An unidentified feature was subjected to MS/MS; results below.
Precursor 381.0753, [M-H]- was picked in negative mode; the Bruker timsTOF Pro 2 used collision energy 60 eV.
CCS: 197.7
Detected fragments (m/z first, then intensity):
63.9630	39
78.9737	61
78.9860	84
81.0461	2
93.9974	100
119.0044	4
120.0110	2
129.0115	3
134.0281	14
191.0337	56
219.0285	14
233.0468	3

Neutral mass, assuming [M-H]-: 381.0753 + 1.0073 = 382.0826 Da.
Of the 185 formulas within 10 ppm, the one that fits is C17H19FN2O3S2 (+1.2 ppm, RDBE 9).
Breaking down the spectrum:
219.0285 C12H8FOS-, loss of C5H10N2O2S
191.0337 C11H8FS-, loss of C6H10N2O3S
134.0281 C4H8NO2S-, loss of C13H10FNOS
119.0044 C3H5NO2S-, loss of C14H13FNOS
93.9974 CH4NO2S-, loss of C16H14FNOS
78.9860 CH3O2S-, loss of C16H15FN2OS
78.9737 HNO2S-, loss of C17H17FNOS
63.9630 O2S-, loss of C17H18FN2OS
Rough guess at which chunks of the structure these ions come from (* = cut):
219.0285 *C(=O)c1cc(C)c(-c2ccc(F)cc2)s1
191.0337 *c1cc(C)c(-c2ccc(F)cc2)s1
93.9974 *NS(C)(=O)=O
78.9860 *S(C)(=O)=O
Identity: N-{1-[5-(4-fluorophenyl)-4-methylthiophene-2-carbonyl]pyrrolidin-3-yl}methanesulfonamide, C17H19FN2O3S2, structure Cc1cc(C(=O)N2CCC(NS(C)(=O)=O)C2)sc1-c1ccc(F)cc1.
